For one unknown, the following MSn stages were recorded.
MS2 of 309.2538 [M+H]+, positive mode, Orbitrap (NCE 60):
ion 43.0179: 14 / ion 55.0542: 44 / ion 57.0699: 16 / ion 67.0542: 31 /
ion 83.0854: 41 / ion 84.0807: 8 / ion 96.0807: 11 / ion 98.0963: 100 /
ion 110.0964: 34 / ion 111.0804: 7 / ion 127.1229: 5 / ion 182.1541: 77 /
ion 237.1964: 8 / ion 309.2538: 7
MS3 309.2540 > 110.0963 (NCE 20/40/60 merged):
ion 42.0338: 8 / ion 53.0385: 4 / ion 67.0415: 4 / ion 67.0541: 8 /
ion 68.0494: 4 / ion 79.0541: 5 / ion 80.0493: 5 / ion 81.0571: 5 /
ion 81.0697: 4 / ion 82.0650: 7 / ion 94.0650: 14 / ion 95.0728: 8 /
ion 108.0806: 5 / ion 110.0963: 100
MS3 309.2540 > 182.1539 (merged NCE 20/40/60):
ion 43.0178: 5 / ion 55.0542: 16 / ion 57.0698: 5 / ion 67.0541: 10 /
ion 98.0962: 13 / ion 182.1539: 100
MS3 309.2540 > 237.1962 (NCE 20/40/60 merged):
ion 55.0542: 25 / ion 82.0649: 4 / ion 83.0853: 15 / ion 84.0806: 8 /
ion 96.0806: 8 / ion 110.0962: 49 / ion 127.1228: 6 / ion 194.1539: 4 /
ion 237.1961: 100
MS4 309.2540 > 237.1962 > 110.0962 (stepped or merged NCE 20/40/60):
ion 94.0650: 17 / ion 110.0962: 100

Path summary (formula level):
C18H33N2O2+ -(C11H21NO2)-> C7H12N+
C18H33N2O2+ -(C7H13NO)-> C11H20NO+
C18H33N2O2+ -(C4H8O)-> C14H25N2O+ -(C7H13NO)-> C7H12N+
Formula	C18H32N2O2
Smiles	O=C(CC1CCCC1)NCC1CCN(C2CCOCC2)CC1
